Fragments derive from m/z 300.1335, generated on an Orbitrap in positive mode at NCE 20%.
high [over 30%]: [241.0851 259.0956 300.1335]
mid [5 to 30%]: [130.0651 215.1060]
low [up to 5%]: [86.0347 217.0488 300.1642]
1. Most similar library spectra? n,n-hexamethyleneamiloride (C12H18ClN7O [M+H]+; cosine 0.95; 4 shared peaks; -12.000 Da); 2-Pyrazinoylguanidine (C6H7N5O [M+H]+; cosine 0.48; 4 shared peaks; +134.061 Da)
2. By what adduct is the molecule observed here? [M+H]+
3. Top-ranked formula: C11H18ClN7O
4. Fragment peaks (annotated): 241.0851 C10H14ClN4O+; 215.1060 C9H16ClN4+
5. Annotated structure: CCN(c1nc(N)c(C(=O)N=C(N)N)nc1Cl)C(C)C
6. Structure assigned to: EIPA
